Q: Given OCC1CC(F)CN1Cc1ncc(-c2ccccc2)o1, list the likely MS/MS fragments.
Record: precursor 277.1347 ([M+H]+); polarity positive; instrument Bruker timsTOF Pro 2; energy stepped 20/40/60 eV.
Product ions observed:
1) (158.0606 1.00) <C10H8NO+>
2) (103.0545 0.98)
3) (132.0824 0.40) <C6H11FNO+>
4) (77.0385 0.17) <C6H5+>
5) (105.0338 0.14)
6) (277.1351 0.11) <C15H18FN2O2+>
7) (146.0606 0.02) <C9H8NO+>
Collision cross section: 165.8
